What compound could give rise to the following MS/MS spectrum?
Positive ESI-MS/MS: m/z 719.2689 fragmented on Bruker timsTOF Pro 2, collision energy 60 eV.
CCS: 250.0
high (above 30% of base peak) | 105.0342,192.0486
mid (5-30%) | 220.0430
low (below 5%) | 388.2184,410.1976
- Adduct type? [2M+H]+
- Calculate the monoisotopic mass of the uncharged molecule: 359.1304
- What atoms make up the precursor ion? C36H43N6O6S2+
- For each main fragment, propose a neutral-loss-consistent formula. 220.0430 C11H10NO2S+, 192.0486 C10H10NOS+, 105.0342 C7H5O+
- Diagnostic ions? 105.0342 = benzoyl
- Which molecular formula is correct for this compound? C18H21N3O3S
- Detected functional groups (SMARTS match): amide, lactam, thioether, benzene ring, piperazine
- SMILES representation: O=C(C1CSCN1C(=O)c1ccccc1)N1CCN(C2CC2)C(=O)C1
